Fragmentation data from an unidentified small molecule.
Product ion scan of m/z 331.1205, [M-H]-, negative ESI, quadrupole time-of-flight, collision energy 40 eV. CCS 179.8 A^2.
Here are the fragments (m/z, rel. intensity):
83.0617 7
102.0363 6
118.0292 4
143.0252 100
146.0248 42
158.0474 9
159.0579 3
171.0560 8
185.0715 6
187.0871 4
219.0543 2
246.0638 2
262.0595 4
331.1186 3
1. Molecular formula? C19H16N4O2
2. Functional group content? amide, nitrile, benzene ring
3. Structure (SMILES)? n1c(C(C)C)noc1-c1ccccc1C(=O)Nc1cccc(C#N)c1
